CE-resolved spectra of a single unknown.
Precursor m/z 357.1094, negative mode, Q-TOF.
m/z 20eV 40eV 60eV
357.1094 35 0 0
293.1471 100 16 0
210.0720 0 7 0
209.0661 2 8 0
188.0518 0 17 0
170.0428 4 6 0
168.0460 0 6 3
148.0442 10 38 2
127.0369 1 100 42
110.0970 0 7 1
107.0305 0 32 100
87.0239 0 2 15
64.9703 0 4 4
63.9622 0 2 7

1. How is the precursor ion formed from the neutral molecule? [M-H]-
2. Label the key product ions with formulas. 188.0518 C11H7FNO-; 148.0442 C5H10NO2S-; 127.0369 C7H5F2-; 107.0305 C7H4F-; 87.0239 C7H3-
3. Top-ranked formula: C16H20F2N2O3S
4. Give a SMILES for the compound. O=C(c1ccc(C(F)F)cc1)N1CC(S(=O)(=O)NC2CCCC2)C1
